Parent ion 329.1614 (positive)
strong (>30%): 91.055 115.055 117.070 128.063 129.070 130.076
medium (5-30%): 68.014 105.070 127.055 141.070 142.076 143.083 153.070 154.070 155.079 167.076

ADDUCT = [M+H]+
NEUTRAL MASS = 328.1535
FORMULA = C17H20N4O3
FRAGMENTS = 129.070 C10H9+, 128.063 C10H8+, 117.070 C9H9+, 115.055 C9H7+, 91.055 C7H7+
DIAGNOSTIC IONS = 91.055 = benzyl/tropylium
SMILES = c1c(C(=O)O)ccc2c1C(CNC(=O)c1cnnn1CC)CCC2
INSTRUMENT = Bruker timsTOF Pro 2
COLLISION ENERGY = 60 eV
CCS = 176.9
